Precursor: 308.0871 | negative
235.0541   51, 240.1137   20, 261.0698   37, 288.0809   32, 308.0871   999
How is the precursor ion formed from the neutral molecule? [M-H]-
Molecular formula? C14H16FN3O2S
Sum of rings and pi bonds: 8
Proposed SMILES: C1Cc2nn(C)c(NS(=O)(=O)c3ccc(C)cc3F)c2C1
Instrument: Orbitrap ID-X
Which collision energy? 20% (normalized)
